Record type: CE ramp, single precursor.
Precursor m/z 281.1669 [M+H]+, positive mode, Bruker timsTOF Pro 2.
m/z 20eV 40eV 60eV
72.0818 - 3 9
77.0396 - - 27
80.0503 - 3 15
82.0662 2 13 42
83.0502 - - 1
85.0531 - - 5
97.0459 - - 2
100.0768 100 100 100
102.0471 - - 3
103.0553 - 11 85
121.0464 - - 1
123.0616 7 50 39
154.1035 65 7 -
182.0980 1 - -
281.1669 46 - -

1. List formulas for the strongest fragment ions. 154.1035 C9H13FN+; 123.0616 C8H8F+; 100.0768 C5H10NO+; 82.0662 C5H8N+
2. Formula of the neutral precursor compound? C15H21FN2O2
3. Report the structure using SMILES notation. CC1OCCNC1C(=O)N(C)CCc1ccc(F)cc1
